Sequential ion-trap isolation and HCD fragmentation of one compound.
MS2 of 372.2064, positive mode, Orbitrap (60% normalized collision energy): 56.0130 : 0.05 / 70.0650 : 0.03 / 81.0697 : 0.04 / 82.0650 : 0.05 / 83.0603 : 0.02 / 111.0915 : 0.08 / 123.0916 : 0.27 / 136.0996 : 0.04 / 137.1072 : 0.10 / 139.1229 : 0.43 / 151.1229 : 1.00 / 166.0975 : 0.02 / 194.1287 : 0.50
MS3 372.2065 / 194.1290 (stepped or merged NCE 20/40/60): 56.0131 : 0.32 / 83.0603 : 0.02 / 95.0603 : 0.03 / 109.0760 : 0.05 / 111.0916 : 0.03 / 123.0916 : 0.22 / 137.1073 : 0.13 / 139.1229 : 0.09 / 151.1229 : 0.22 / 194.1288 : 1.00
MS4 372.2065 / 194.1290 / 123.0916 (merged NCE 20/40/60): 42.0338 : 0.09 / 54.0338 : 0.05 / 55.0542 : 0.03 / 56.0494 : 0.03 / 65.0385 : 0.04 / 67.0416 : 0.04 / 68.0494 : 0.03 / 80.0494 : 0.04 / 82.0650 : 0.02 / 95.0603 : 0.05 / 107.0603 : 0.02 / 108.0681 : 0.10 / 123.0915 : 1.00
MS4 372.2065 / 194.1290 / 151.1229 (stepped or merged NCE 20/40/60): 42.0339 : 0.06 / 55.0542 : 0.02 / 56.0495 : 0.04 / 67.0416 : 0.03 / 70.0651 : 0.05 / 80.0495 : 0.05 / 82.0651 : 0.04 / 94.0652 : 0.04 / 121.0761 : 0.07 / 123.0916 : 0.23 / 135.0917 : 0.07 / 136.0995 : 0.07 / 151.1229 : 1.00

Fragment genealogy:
C16H30N5O3S+, minus C6H14N2O2S gives C10H16N3O+, minus C3H5NO gives C7H11N2+
C16H30N5O3S+, minus C6H14N2O2S gives C10H16N3O+, minus CHNO gives C9H15N2+
Q: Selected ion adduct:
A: [M+H]+
Q: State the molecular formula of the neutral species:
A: C16H29N5O3S
Q: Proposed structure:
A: CCc1nn(C)c(CC)c1CNC(=O)N1CCC(CS(N)(=O)=O)CC1
